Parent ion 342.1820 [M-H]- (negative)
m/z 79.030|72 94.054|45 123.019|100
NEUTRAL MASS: 343.1896
FORMULA: C19H25N3O3
FRAGMENTS: 94.054 C5H6N2-, 79.030 C4H3N2-
GROUPS: ester, urea, benzene ring
NAME: ethyl 1-methyl-4-{[(4-phenylbutan-2-yl)carbamoyl]amino}-1H-pyrrole-2-carboxylate
SMILES: CCOC(=O)c1cc(NC(=O)NC(C)CCc2ccccc2)cn1C
INSTRUMENT: Bruker timsTOF Pro 2
COLLISION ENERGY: 60 eV
CCS: 196.7
